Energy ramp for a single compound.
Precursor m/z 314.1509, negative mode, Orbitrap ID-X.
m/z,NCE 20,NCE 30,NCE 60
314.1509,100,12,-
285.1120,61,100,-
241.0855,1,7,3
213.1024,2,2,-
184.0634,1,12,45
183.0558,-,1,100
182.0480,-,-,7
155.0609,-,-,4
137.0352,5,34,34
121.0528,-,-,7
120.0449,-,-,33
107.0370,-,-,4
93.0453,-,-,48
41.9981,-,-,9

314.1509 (C17H20N3O3-) dominates at low energy and 183.0558 (C11H7N2O-) at high energy.
adduct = [M-H]-
fragments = 285.1120 C15H15N3O3-; 184.0634 C11H8N2O-; 183.0558 C11H7N2O-; 120.0449 C7H6NO-; 93.0453 C5H5N2-
formula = C17H21N3O3
smiles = CCOc1ccc(Nc2ncccc2C(=O)NCC(C)O)cc1
